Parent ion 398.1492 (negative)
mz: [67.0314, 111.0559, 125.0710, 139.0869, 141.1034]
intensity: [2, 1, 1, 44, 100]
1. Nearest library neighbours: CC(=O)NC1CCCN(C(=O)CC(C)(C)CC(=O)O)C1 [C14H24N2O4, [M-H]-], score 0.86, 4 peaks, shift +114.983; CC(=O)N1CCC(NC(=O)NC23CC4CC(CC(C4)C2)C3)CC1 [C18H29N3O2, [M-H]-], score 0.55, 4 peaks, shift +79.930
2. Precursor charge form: [M+HCOO]-
3. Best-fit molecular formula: C17H24ClN3O3
4. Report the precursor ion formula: C18H25ClN3O5-
5. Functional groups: amide; methoxy; urea; benzene ring; piperidine; aryl chloride
6. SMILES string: COC(CNC(=O)N1CCCC(NC(C)=O)C1)c1ccc(Cl)cc1
7. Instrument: Bruker timsTOF Pro 2
8. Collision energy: 60 eV
9. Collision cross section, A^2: 192.7
